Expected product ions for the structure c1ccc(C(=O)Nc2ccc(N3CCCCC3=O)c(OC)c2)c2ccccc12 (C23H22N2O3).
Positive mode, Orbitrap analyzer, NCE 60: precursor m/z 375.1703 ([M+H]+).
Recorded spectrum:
strong (>30%): 155.0487 [C11H7O+]
medium (5-30%): 145.0645 [C10H9O+] 155.0607 [C10H7N2+]
